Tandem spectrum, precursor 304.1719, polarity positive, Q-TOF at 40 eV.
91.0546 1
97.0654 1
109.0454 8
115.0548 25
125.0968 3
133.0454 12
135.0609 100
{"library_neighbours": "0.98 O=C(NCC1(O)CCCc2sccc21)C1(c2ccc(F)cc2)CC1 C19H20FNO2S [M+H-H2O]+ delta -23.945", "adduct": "[M+H]+", "candidate_formulas": "C13H25F4NS (+0.8 ppm), C18H22FNO2 (+3.8 ppm), C13H23ClFN5 (+6.7 ppm), C13H22F5NO (+8.1 ppm), C13H25N3O3S (+9.8 ppm); 18 CHNOPSFCl formulas within 10 ppm", "formula": "C18H22FNO2", "diagnostic_ions": "109.0454 = fluorobenzyl", "smiles": "CC1(C)C(NC(=O)C2(c3cccc(F)c3)CC2)C2CCOC21"}
